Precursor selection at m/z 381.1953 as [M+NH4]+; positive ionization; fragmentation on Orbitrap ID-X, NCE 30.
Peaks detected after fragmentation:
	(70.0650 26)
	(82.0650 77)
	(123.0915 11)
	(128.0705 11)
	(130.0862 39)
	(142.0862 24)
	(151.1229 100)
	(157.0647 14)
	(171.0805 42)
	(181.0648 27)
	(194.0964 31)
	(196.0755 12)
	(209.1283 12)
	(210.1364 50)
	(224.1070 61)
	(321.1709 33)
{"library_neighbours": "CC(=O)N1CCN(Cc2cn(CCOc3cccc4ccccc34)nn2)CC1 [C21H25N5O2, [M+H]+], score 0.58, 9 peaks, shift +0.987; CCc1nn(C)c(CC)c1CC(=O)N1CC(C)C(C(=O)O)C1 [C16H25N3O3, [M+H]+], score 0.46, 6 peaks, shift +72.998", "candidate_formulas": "C18H25N3O3S (-0.5 ppm), C9H27FN7O3PS (-0.8 ppm), C26H21NO (-2.3 ppm), C13H20F3N7O2 (-4.4 ppm); 33 CHNOPSFCl formulas within 5 ppm", "formula": "C18H25N3O3S", "groups": "amide; sulfone; benzene ring; pyrazole", "smiles": "Cc1ccccc1-n1ncc(C(=O)N(C)CC(C)(C)S(C)(=O)=O)c1C"}
